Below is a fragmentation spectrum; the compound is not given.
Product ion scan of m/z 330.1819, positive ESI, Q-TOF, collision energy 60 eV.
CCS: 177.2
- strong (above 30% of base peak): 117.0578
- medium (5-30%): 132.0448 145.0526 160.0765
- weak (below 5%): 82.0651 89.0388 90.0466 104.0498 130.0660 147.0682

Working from [M+H]+: M = 330.1819 - 1.0073 = 329.1746 Da.
35 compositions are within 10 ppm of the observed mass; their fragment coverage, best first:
C11H23N9OS 0.0 ppm, 100%
C18H23N3O3 +2.1 ppm, 100%
C12H24N7O2P +5.2 ppm, 100%
C11H20FN9O2 +6.8 ppm, 100%
Equal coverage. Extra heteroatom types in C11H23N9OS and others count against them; C18H23N3O3 stands (+2.1 ppm, RDBE 9).
Taking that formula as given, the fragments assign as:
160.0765 C10H10NO+, loss of C8H14N2O2
145.0526 C9H7NO+, loss of C9H17N2O2
132.0448 C8H6NO+, loss of C10H18N2O2
117.0578 C8H7N+, loss of C10H17N2O3
104.0498 C7H6N+, loss of C11H18N2O3
Q: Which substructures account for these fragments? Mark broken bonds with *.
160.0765 *Cn1ccc2cc(OC)ccc21
145.0526 *n1ccc2cc(OC)ccc21
132.0448 *Oc1ccc2c(ccn2*)c1
117.0578 *c1ccc2c(ccn2*)c1
Assigned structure COc1ccc2c(ccn2CC(=O)N2CCC(CC(N)=O)CC2)c1; molecular formula C18H23N3O3.
